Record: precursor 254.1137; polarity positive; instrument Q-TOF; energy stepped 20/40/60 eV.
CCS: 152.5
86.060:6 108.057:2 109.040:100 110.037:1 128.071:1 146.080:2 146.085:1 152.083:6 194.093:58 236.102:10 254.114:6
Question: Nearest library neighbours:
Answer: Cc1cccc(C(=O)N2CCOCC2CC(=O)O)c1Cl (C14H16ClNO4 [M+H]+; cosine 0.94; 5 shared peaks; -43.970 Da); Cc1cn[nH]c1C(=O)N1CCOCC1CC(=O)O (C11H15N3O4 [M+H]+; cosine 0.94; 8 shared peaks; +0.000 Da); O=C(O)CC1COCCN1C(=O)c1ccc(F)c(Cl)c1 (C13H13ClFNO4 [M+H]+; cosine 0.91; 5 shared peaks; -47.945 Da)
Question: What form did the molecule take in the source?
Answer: [M+H]+
Question: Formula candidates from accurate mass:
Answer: C11H15N3O4 (+0.7 ppm), C8H16FN3O5 (-3.9 ppm), C6H16ClN7O2 (+4.0 ppm); 14 CHNOPSFCl formulas within 10 ppm
Question: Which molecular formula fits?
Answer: C11H15N3O4
Question: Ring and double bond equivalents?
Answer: 6
Question: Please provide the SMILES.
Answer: Cc1cc(C(=O)N2CCOCC2CC(=O)O)n[nH]1
